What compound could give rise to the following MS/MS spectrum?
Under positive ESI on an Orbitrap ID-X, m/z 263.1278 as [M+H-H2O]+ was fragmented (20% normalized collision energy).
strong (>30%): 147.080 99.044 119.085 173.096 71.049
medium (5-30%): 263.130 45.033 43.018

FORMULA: C15H20O5
CLASS: Lipids and lipid-like molecules > Prenol lipids > Sesquiterpenoids
GROUPS: ketone; alcohol; epoxide
SMILES: C=C(CO)C12OC1C1(C)C(=CC2=O)C(O)C(O)CC1C
